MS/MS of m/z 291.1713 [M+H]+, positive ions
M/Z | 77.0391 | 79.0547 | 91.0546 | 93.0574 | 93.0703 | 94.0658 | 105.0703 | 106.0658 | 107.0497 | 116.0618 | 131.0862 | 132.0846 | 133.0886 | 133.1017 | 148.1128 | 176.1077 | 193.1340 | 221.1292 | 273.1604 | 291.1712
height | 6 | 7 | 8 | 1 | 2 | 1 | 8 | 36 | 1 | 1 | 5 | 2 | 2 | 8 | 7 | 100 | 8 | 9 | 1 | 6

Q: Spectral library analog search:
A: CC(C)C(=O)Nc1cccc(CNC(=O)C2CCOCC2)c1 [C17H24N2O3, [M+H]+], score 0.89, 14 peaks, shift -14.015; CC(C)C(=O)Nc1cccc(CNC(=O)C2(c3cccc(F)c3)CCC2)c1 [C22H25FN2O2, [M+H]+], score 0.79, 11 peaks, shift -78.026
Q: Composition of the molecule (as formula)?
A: C16H22N2O3
Q: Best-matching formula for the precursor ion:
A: C16H23N2O3+
Q: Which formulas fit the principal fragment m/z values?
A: 221.1292 C12H17N2O2+, 193.1340 C11H17N2O+, 176.1077 C11H14NO+, 148.1128 C10H14N+, 106.0658 C7H8N+, 91.0546 C7H7+, 79.0547 C6H7+, 77.0391 C6H5+
Q: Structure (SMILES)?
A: CC(C)C(=O)Nc1cccc(CNC(=O)C2CCOC2)c1
Q: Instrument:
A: Bruker timsTOF Pro 2
Q: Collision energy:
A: 20/40/60 eV combined
Q: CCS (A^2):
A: 169.2
